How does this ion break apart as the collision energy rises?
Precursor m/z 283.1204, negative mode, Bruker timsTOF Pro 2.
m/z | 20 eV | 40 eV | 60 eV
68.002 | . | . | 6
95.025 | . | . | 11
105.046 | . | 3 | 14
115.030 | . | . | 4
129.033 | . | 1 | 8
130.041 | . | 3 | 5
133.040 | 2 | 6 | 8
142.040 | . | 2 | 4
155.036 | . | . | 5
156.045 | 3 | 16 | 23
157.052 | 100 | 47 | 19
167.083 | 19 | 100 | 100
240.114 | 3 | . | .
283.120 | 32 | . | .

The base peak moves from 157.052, C8H5N4-, at the lowest energy to 167.083, C8H11N2O2-, at the highest.
Which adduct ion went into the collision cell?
[M-H]-
Write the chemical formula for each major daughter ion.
167.083 C8H11N2O2-; 157.052 C8H5N4-; 105.046 C6H5N2-; 95.025 C4H3N2O-
MolecularFormula:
C15H16N4O2
Top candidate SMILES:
CC1(C)CCC(c2nc(-c3nccc4[nH]ccc34)no2)O1
Compound:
5-(5,5-dimethyloxolan-2-yl)-3-{1H-pyrrolo[3,2-c]pyridin-4-yl}-1,2,4-oxadiazole
